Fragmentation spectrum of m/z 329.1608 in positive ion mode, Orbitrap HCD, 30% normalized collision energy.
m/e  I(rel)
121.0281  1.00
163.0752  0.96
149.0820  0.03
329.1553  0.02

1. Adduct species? [M+H]+
2. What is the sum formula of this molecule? C17H20N4O3
3. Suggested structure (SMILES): CC(C)Oc1ccc(C(=O)NCCNC(=O)c2cnccn2)cc1
